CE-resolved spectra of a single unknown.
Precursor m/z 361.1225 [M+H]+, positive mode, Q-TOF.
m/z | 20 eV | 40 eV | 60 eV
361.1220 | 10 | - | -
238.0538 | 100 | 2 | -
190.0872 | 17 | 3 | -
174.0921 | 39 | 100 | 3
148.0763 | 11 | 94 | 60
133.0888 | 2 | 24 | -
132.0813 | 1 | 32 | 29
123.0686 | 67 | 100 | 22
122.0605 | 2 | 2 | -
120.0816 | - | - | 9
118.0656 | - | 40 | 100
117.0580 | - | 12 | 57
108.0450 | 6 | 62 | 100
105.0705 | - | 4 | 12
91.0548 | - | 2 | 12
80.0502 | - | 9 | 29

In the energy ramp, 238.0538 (C11H12NO3S+) starts as the base peak and 118.0656 (C8H8N+) ends as it.
Question: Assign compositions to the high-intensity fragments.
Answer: 238.0538 C11H12NO3S+, 174.0921 C11H12NO+, 148.0763 C9H10NO+, 133.0888 C9H11N+, 132.0813 C9H10N+, 123.0686 C7H9NO+, 118.0656 C8H8N+, 117.0580 C8H7N+
Question: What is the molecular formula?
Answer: C18H20N2O4S
Question: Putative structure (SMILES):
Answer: COc1ccccc1NS(=O)(=O)c1ccc2c(c1)CC(C)N2C(C)=O
